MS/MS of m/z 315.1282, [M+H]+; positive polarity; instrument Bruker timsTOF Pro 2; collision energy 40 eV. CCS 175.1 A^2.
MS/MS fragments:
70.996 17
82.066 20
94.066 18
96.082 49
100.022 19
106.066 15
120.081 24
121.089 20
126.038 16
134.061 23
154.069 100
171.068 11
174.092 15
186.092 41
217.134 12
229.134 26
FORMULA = C16H18N4OS
SMILES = Cc1cccc2nc(C3CCN(Cc4cnns4)CC3)oc12
NAME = 7-methyl-2-{1-[(1,2,3-thiadiazol-5-yl)methyl]piperidin-4-yl}-1,3-benzoxazole
